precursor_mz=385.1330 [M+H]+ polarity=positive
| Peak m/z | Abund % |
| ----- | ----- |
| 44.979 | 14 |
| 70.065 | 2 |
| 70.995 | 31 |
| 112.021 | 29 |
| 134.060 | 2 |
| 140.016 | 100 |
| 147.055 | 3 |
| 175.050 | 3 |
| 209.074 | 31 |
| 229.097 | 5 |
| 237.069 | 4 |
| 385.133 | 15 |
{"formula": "C19H20N4O3S", "fragments": "209.074 C10H13N2OS+; 140.016 C6H6NOS+; 112.021 C5H6NS+", "name": "5-[1-(2,4-DIMETHYL-1,3-THIAZOLE-5-CARBONYL)PYRROLIDIN-2-YL]-3-(4-METHOXYPHENYL)-1,2,4-OXADIAZOLE", "smiles": "COc1ccc(-c2noc(C3CCCN3C(=O)c3sc(C)nc3C)n2)cc1", "instrument": "Orbitrap ID-X, MSn scans merged into one pseudo-MS2", "collision_energy": "merged NCE 20/30/40/60"}
